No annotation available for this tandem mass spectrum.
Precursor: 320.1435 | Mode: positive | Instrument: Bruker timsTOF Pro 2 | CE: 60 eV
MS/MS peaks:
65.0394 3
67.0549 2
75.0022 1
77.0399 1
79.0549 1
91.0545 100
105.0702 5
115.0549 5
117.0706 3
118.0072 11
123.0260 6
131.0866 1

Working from [M+H]+: M = 320.1435 - 1.0073 = 319.1362 Da.
Exam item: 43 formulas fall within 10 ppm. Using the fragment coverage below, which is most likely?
C13H22FN3O3S -1.2 ppm, 100%
C16H21N3O2S +2.4 ppm, 100%
C18H19F2NO2 -6.8 ppm, 100%
C9H18FN9OS +7.3 ppm, 100%
Fragments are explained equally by C16H21N3O2S and C18H19F2NO2; identified formula C16H21N3O2S (+2.4 ppm, RDBE 8).
Major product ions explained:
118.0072 C2H4N3OS+, loss of C14H18O
117.0706 C9H9+, loss of C7H13N3O2S
105.0702 C8H9+, loss of C8H13N3O2S
91.0545 C7H7+, loss of C9H15N3O2S; benzyl/tropylium
Hence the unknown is O=c1[nH]nc(SCCCc2ccccc2)n1CC1CCCO1, corresponding to C16H21N3O2S.
